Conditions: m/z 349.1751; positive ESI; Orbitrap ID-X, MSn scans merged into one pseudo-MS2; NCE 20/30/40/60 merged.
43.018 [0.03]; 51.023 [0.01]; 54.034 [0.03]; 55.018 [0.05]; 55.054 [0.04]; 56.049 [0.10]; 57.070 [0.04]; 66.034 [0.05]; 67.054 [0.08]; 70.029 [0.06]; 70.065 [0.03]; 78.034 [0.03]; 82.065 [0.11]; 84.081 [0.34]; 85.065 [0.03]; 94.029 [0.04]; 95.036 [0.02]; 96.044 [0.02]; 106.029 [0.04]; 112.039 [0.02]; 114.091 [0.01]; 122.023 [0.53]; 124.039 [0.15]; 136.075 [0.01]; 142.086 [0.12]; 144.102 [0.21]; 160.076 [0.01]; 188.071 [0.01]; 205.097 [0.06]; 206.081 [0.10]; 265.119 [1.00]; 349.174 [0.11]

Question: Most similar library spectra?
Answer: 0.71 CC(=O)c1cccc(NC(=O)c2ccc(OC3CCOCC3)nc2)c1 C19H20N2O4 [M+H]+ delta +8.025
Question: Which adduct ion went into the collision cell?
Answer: [M+H]+
Question: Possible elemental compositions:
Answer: C13H25ClN6O3 (+0.5 ppm), C18H24N2O5 (-2.0 ppm), C9H26F2N8S2 (-3.4 ppm), C18H30ClFOS (-3.4 ppm); 25 CHNOPSFCl formulas within 5 ppm
Question: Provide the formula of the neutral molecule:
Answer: C18H24N2O5
Question: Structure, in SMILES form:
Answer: COC(=O)C1CCCCN1C(=O)c1ccc(OC2CCOCC2)nc1
